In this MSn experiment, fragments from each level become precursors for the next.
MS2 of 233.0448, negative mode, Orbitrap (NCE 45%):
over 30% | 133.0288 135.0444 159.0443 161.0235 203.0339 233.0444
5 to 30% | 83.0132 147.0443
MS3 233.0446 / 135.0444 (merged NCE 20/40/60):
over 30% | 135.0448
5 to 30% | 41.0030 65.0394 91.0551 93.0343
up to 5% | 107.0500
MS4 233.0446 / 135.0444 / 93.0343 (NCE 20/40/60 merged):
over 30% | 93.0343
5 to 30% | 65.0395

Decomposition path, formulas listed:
C12H9O5-, minus C4H2O3 gives C8H7O2-, minus C2H2O gives C6H5O-
- Which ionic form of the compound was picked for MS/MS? [M-H]-
- Molecular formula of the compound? C12H10O5
- What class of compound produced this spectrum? Phenylpropanoids and polyketides > Coumarins and derivatives > Hydroxycoumarins
- Name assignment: Armillarisin A
- Proposed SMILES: CC(=O)c1cc2c(CO)cc(O)cc2oc1=O
